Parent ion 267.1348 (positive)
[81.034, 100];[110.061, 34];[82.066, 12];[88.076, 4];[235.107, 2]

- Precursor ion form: [M+H]+
- What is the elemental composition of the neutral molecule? C13H18N2O4
- Main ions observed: 110.061 C6H8NO+, 88.076 C4H10NO+, 82.066 C5H8N+, 81.034 C5H5O+
- Candidate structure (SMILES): COCCN1CC(C(=O)NCc2ccco2)CC1=O
- MS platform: Bruker timsTOF Pro 2
- Which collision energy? 40 eV
- CCS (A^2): 161.0
